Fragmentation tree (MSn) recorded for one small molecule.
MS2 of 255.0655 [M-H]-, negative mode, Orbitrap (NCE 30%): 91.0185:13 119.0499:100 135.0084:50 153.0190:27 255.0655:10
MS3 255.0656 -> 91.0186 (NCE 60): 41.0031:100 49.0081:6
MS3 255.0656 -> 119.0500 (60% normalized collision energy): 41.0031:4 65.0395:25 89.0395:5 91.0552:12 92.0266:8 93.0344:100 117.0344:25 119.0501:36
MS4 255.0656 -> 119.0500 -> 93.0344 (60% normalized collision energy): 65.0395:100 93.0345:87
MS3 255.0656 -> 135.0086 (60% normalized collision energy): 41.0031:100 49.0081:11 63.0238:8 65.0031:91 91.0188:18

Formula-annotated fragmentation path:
C15H11O4- -(C9H8O3)-> C6H3O-
C15H11O4- -(C7H4O3)-> C8H7O- -(C2H2)-> C6H5O-
C15H11O4- -(C8H8O)-> C7H3O3-
Deduce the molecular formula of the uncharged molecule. C15H12O4. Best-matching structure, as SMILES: O=C(C=Cc1ccc(O)cc1)c1ccc(O)cc1O. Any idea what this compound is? isoliquiritigenin. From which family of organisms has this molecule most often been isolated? Fabaceae.
